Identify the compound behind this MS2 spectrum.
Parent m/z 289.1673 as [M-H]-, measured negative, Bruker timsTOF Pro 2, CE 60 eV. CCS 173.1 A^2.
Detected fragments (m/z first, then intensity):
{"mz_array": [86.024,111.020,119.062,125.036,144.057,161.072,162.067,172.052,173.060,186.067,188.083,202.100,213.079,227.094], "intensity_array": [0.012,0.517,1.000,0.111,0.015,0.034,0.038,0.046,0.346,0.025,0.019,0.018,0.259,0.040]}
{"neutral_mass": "290.1743", "formula": "C15H22N4O2", "groups": "amide; pyrimidine", "smiles": "CCC(NC(=O)c1cnc(C2CC2)nc1)(C(N)=O)C(C)C"}
